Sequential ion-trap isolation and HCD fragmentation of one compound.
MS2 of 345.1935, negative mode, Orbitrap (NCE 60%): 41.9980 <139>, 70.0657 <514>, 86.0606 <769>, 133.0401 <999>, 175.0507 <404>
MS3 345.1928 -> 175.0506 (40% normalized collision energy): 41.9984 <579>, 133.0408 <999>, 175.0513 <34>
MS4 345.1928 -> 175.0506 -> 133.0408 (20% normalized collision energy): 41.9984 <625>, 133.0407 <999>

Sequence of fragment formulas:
C18H25N4O3- -(C9H18N2O)-> C9H7N2O2- -(C2H2O)-> C7H5N2O-
Question: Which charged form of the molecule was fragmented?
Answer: [M-H]-
Question: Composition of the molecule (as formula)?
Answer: C18H26N4O3
Question: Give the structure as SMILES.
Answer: CC(=O)Nc1cccc(NC(=O)N2CCCN(C(=O)C(C)C)CC2)c1
